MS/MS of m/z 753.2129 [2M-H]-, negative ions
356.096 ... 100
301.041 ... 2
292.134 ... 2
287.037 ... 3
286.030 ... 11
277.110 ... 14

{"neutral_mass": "377.1097", "formula": "C19H20FNO4S", "fragments": "356.096 C19H18NO4S-", "name": "N-(cyclopropylmethyl)-2-fluoro-N-[(3-hydroxyphenyl)methyl]-5-methanesulfonylbenzamide", "smiles": "CS(=O)(=O)c1ccc(F)c(C(=O)N(Cc2cccc(O)c2)CC2CC2)c1", "instrument": "Bruker timsTOF Pro 2", "collision_energy": "60 eV", "ccs": "259.6"}
